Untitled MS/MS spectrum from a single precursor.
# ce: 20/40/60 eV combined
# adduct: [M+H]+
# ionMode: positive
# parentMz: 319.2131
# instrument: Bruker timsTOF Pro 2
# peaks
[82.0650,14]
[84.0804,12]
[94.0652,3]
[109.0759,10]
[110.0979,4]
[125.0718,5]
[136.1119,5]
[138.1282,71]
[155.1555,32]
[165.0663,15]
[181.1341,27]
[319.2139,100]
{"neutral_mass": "318.2056", "precursor_ion": "C17H27N4O2+", "fragments": "181.1341 C10H17N2O+; 155.1555 C9H19N2+; 138.1282 C9H16N+", "diagnostic_ions": "84.0804 = tetrahydropyridinium (piperidine type)", "formula": "C17H26N4O2", "rdbe": "7", "groups": "methoxy; tertiary amine; urea; pyridine; piperidine", "smiles": "C=C(C)CN1CCC(NC(=O)NCc2ccnc(OC)c2)CC1", "name": "3-[(2-methoxypyridin-4-yl)methyl]-1-[1-(2-methylprop-2-en-1-yl)piperidin-4-yl]urea"}
